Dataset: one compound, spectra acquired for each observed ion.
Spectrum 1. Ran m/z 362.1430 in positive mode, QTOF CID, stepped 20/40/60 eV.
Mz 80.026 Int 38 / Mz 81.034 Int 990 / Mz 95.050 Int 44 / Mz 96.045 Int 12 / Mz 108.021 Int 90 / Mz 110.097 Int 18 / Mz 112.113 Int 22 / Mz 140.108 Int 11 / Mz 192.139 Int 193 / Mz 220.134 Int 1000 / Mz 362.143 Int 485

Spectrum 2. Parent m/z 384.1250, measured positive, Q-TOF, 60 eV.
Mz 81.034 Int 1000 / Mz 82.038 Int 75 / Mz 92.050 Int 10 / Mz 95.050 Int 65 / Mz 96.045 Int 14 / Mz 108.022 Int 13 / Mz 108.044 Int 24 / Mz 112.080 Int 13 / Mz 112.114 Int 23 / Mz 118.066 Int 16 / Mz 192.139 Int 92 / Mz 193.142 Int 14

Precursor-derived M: 361.1357 from 362.1430 as [M+H]+, 361.1358 from 384.1250 as [M+Na]+.
{"formula": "C19H23NO4S", "fragments": "from the [M+Na]+ precursor, 192.139 C12H18NO+, 95.050 C6H7O+, 81.034 C5H5O+", "name": "1-{5-[(benzenesulfonyl)methyl]furan-2-carbonyl}azocane", "smiles": "O=C(c1ccc(CS(=O)(=O)c2ccccc2)o1)N1CCCCCCC1"}
